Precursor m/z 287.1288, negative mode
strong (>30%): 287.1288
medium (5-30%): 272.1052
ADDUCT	[M-H]-
CANDIDATE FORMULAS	C17H20O4 (-0.3 ppm), C15H22F2OS (+0.5 ppm), C7H18F2N6O4 (+1.1 ppm), C12H21ClN4O2 (+2.7 ppm), C11H21N4O3P (+3.3 ppm); 15 CHNOPSFCl formulas within 5 ppm
FORMULA	C17H20O4
SMILES	COc1ccc(CCC(O)c2cccc(O)c2)cc1OC
NAME	(R)-3-(3-(3,4-DIMETHOXYPHENYL)-1-HYDROXYPROPYL)PHENOL
INSTRUMENT	Orbitrap ID-X
COLLISION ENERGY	20% (normalized)
